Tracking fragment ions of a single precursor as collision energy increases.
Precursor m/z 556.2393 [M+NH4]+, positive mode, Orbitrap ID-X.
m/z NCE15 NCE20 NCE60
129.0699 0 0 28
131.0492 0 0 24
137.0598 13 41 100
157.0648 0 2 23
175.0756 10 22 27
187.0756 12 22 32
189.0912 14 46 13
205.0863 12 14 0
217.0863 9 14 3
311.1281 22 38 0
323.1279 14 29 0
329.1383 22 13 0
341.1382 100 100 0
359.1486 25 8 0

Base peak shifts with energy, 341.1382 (C20H21O5+) first, then 137.0598 (C8H9O2+) at the top of the ramp.
{"fragments": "359.1486 C20H23O6+; 341.1382 C20H21O5+; 329.1383 C19H21O5+; 323.1279 C20H19O4+; 311.1281 C19H19O4+; 217.0863 C13H13O3+; 205.0863 C12H13O3+; 189.0912 C12H13O2+", "formula": "C26H34O12", "class": "Lignans, neolignans and related compounds > Lignan glycosides", "np_class": "Shikimates and Phenylpropanoids > Lignans > Furanoid lignans", "smiles": "COc1cc(C(O)C2COC(c3ccc(OC4OC(CO)C(O)C(O)C4O)c(OC)c3)C2CO)ccc1O", "name": "challenge-125"}
